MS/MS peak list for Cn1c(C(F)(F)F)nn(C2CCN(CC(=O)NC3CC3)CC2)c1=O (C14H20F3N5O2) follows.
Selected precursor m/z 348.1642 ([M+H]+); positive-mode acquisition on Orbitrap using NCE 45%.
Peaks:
mz,intensity,formula
44.0495,167,C2H6N+
96.0806,58,C6H10N+
220.0693,630,C8H9F3N3O+
234.0850,34,C9H11F3N3O+
263.1116,999,C10H14F3N4O+
